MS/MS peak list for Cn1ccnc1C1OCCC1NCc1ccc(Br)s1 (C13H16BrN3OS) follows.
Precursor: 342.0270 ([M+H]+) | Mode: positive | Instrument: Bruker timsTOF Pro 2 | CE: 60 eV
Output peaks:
       MZ INTENSITY assignment
   68.980         3
   69.987        11
   94.996        12    C5H3S+
   95.060         4   C5H7N2+
   96.004       100    C5H4S+
  130.950         3
  174.922        63  C5H4BrS+
